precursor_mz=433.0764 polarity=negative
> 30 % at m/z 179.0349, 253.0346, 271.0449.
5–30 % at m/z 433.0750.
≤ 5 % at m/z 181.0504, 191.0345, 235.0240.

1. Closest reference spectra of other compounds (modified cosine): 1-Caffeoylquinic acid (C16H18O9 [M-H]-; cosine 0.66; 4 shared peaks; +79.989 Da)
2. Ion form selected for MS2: [M-H]-
3. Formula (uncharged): C20H18O11
4. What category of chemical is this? Hydroxycinnamic acids and derivatives
5. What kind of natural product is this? Shikimates and Phenylpropanoids / Phenylpropanoids (C6-C3) / Cinnamic acids and derivatives
6. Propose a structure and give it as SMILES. O=C(C=Cc1ccc(O)c(O)c1)OC(C(=O)O)C(O)(Cc1ccc(O)c(O)c1)C(=O)O
7. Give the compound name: Fukinolic acid
8. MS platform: Orbitrap ID-X
9. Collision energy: 15% (normalized)
